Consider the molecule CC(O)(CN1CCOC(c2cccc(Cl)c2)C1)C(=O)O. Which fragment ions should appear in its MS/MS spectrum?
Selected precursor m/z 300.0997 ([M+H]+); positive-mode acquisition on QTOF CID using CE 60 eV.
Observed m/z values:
**medium [5-30%]** 91.0548 [C7H7+], 102.0471 [C8H6+], 115.0552 [C9H7+], 117.0584 [C8H7N+], 118.0657 [C8H8N+], 139.0312 [C8H8Cl+], 144.0823 [C10H10N+], 151.0200, 152.0271 [C8H7ClN+], 153.0347, 156.0811 [C11H10N+], 166.0422 [C9H9ClN+]
**large [30-100%]** 103.0545 [C8H7+], 125.0158 [C7H6Cl+], 130.0661 [C9H8N+], 164.0266 [C9H7ClN+]
